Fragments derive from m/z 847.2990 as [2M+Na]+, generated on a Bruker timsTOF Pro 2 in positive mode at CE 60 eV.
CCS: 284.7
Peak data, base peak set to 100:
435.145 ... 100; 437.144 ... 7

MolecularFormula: C23H25ClN2O3.
